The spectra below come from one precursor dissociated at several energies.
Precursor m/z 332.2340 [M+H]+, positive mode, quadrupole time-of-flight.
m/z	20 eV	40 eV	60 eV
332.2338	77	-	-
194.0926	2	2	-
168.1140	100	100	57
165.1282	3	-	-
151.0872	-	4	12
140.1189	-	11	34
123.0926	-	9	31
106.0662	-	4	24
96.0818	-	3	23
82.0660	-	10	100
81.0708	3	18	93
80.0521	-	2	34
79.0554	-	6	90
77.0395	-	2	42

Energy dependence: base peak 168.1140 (C8H14N3O+) at low CE -> 82.0660 (C5H8N+) at high CE.
Assigned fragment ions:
168.1140 C8H14N3O+, 151.0872 C8H11N2O+, 140.1189 C7H14N3+, 123.0926 C7H11N2+, 106.0662 C7H8N+, 96.0818 C6H10N+, 82.0660 C5H8N+, 81.0708 C6H9+
Determine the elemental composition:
C19H29N3O2
Predicted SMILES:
O=C(CC(C1CCC1)C1CCC1)N1CCC(Cc2ncon2)CC1
